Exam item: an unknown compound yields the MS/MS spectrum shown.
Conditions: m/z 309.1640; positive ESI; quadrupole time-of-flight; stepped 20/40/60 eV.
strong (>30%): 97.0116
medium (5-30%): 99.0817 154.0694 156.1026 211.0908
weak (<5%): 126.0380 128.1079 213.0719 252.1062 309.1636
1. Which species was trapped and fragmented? [M+H]+
2. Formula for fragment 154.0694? C8H12NS+
3. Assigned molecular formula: C16H24N2O2S
4. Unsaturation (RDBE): 6
5. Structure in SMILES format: CC(C)(C)CC(=O)NCC(=O)N(Cc1ccsc1)C1CC1
6. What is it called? N-({cyclopropyl[(thiophen-3-yl)methyl]carbamoyl}methyl)-3,3-dimethylbutanamide
